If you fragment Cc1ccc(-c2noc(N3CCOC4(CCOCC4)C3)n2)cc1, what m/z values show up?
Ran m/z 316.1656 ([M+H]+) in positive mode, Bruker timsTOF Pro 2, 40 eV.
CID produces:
strong (>30%): 70.0289 [C3H4NO+] 128.0711 [C6H10NO2+]
medium (5-30%): 72.0448 [C3H6NO+] 79.0543 [C6H7+] 87.0444 [C4H7O2+] 88.0396 91.0543 [C7H7+] 97.0652 [C6H9O+] 100.0397 100.0758 [C5H10NO+] 102.0554 112.0762 [C6H10NO+] 118.0656 156.0660 159.0558 [C9H7N2O+] 316.1639 [C17H22N3O3+]
weak (<5%): 67.0544 [C5H7+] 69.0698 [C5H9+] 77.0386 [C6H5+] 161.0722 [C9H9N2O+]
